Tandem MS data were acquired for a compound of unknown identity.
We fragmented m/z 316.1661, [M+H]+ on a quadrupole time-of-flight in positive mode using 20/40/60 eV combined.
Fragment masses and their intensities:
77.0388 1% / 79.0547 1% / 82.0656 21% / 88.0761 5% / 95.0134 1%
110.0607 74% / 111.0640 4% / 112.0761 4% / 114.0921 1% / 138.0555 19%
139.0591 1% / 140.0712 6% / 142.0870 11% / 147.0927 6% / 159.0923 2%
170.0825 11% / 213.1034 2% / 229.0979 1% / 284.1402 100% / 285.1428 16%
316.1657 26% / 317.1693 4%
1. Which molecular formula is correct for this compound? C17H21N3O3
2. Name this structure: 4-[3-(4-ethylphenyl)-1,2,4-oxadiazol-5-yl]-1-(2-methoxyethyl)pyrrolidin-2-one
3. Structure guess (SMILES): CCc1ccc(-c2noc(C3CC(=O)N(CCOC)C3)n2)cc1
